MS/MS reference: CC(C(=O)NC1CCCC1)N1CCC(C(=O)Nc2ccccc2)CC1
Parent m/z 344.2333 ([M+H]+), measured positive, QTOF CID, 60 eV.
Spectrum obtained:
77.040	14% [C6H5+]
81.071	15% [C6H9+]
82.067	12% [C5H8N+]
92.050	28% [C6H6N+]
94.066	17% [C6H8N+]
109.089	14% [C7H11N+]
110.097	100% [C7H12N+]
120.045	40% [C7H6NO+]
120.081	24% [C8H10N+]
138.092	90% [C8H12NO+]
188.108	41% [C12H14NO+]
231.150	26% [C14H19N2O+]
